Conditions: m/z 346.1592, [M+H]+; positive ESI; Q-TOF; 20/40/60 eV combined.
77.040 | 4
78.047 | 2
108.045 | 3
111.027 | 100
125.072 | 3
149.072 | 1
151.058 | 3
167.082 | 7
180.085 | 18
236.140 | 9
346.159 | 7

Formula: C18H23N3O2S
Groups: amide, tertiary amine, pyridine, pyrrolidine, thiophene
Smiles: CC(=O)NCc1cc(OC2CCN(Cc3ccc(C)s3)C2)ccn1
Name: N-{[4-({1-[(5-methylthiophen-2-yl)methyl]pyrrolidin-3-yl}oxy)pyridin-2-yl]methyl}acetamide
